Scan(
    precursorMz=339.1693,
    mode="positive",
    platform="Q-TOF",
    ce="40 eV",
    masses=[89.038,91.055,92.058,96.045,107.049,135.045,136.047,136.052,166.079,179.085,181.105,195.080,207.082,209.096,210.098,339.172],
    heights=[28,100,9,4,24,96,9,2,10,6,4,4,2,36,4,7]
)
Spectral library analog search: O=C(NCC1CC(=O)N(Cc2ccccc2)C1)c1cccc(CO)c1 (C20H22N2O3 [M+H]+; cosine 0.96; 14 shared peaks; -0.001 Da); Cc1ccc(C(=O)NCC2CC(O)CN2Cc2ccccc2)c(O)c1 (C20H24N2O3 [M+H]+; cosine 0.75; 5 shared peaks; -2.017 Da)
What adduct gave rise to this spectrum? [M+Na]+
Chemical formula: C18H24N2O3
Which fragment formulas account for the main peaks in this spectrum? 209.096 C15H13O+, 107.049 C7H7O+, 96.045 C5H6NO+, 91.055 C7H7+, 89.038 C7H5+
Rings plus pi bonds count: 8
What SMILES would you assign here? NC(=O)CC1(O)CCCN(C(=O)c2cccc3c2CCCC3)C1
